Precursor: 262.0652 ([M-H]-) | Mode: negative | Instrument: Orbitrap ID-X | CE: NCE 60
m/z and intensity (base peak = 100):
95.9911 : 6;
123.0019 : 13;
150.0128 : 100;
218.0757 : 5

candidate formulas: C9H17ClF3NS (+0.9 ppm), C12H13N3O2S (-1.4 ppm), C20H9N (-3.9 ppm); 17 CHNOPSFCl formulas within 5 ppm
formula: C12H13N3O2S
rdbe: 8
smiles: O=C(O)C1CCCN(c2ncnc3sccc23)C1
